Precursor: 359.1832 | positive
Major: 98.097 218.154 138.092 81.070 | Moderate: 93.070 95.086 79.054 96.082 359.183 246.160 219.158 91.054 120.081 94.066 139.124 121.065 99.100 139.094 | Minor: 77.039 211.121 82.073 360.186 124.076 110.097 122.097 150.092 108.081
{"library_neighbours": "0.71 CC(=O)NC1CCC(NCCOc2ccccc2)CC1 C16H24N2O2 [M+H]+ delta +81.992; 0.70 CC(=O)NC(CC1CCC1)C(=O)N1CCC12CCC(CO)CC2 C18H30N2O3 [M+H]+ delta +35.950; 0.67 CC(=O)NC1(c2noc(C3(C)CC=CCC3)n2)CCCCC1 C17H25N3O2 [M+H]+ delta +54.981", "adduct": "[M+H]+", "neutral_mass": "358.1753", "formula": "C17H22N6O3", "fragments": "218.154 C14H20NO+; 138.092 C8H12NO+; 98.097 C6H12N+", "smiles": "C#CCCC1(CCC(=O)NC2CCCCC2n2cc(C(=O)O)nn2)N=N1", "instrument": "Bruker timsTOF Pro 2", "collision_energy": "20 eV", "ccs": "178.5"}
